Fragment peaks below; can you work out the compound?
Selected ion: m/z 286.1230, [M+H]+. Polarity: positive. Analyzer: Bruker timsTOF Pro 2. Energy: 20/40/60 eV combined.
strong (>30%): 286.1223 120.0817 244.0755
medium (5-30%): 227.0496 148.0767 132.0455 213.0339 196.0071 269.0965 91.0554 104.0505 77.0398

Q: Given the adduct [M+H]+, what is the neutral mass? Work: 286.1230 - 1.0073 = 285.1157 Da.
Formula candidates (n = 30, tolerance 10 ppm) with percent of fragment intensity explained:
C20H15NO +1.3 ppm, 64%
C10H13F2N7O +2.7 ppm, 71%
C12H19N3O3S +3.5 ppm, 88%
m/z 196.0071 unexplained by C10H13F2N7O; explained by C12H19N3O3S as C8H6NO3S+.
Fragments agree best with C12H19N3O3S, which has 5 rings plus double bonds and a +3.5 ppm error.
Fragment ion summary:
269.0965 C12H17N2O3S+, loss of ammonia (H3N)
244.0755 C9H14N3O3S+, loss of propene (C3H6)
227.0496 C9H11N2O3S+, loss of C3H9N
213.0339 C8H9N2O3S+, loss of C4H11N
196.0071 C8H6NO3S+, loss of C4H14N2
148.0767 C9H10NO+, loss of C3H10N2O2S
132.0455 C8H6NO+, loss of C4H14N2O2S
120.0817 C8H10N+, loss of C4H10N2O3S
91.0554 C7H7+, loss of C5H13N3O3S; benzyl/tropylium
Give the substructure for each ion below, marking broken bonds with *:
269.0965 *S(=O)(=O)NCc1ccc(C(=O)N(C)C(C)C)cc1
244.0755 *N(C)C(=O)c1ccc(CNS(N)(=O)=O)cc1
227.0496 *N(C)C(=O)c1ccc(CNS(*)(=O)=O)cc1
213.0339 *C(=O)c1ccc(CNS(N)(=O)=O)cc1
Output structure CC(C)N(C)C(=O)c1ccc(CNS(N)(=O)=O)cc1, formula C12H19N3O3S.
